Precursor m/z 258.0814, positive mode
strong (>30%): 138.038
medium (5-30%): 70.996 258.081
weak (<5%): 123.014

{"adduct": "[M+H]+", "neutral_mass": "257.0735", "formula": "C12H11N5S", "fragments": "138.038 C7H8NS+", "smiles": "N#Cc1cncnc1NCc1csc(C2CC2)n1", "instrument": "Bruker timsTOF Pro 2", "collision_energy": "stepped 20/40/60 eV", "ccs": "161.9"}
